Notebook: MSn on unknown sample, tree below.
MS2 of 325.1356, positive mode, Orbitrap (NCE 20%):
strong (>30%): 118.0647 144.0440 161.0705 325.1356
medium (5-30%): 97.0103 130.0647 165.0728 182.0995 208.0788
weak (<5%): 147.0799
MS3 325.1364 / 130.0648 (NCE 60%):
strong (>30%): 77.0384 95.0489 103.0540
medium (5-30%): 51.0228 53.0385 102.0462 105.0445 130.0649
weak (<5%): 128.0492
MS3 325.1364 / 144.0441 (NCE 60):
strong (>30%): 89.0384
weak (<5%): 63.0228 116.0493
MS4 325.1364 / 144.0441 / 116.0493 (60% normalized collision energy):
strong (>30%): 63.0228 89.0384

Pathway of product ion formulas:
C19H21N2OS+, minus C10H15NS gives C9H6NO+, minus CO gives C8H6N+
1. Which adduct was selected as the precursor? [M+H]+
2. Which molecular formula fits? C19H20N2OS
3. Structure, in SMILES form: C1CCCC1(CNC(=O)c1cc2ccccc2[nH]1)c1ccsc1
